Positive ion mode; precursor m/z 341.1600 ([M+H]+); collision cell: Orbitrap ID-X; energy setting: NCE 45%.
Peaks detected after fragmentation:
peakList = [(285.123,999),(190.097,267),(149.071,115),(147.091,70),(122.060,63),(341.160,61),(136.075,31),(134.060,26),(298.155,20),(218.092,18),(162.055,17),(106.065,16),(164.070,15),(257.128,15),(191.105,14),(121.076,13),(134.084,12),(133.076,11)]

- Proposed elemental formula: C18H20N4O3
- Annotated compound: 2-[2,5-dimethyl-3-(5-methyl-1,3,4-oxadiazol-2-yl)-1H-pyrrol-1-yl]-N-(4-methoxyphenyl)acetamide
- Report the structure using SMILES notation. COc1ccc(NC(=O)Cn2c(C)cc(-c3nnc(C)o3)c2C)cc1
